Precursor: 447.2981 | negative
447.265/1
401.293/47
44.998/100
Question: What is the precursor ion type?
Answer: [M+HCOO]-
Question: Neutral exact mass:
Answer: 402.2995
Question: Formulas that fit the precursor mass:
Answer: C23H38N4O2 (+1.0 ppm), C13H36F2N10O2 (+2.0 ppm), C22H43ClN2O2 (-3.5 ppm), C18H38F4N4O (+4.3 ppm), C22H42O6 (+4.4 ppm); 11 CHNOPSFCl formulas within 5 ppm
Question: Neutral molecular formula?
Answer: C23H38N4O2
Question: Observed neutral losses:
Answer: CH2O2 (formic acid from the adduct) to 401.293
Question: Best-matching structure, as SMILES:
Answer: Cc1[nH]c(C(=O)N2CCC(CC(=O)NCCN3CCCCCC3)CC2)c(C)c1C
Question: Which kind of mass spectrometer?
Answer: Orbitrap ID-X
Question: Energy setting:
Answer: NCE 20%
